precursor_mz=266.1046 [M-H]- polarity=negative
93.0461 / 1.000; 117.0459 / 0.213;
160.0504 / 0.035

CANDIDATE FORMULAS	C14H13N5O (-0.5 ppm), C9H13F4N5 (+4.4 ppm), C8H15F2N5O3 (-9.1 ppm); 16 CHNOPSFCl formulas within 10 ppm
FORMULA	C14H13N5O
RDBE	11
GROUPS	amide, pyridine, imidazole, pyrazole
SMILES	c1ccc2c(C(=O)N3CCc4nc[nH]c4C3)cnn2c1
INSTRUMENT	Bruker timsTOF Pro 2
COLLISION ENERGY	40 eV
CCS	161.6
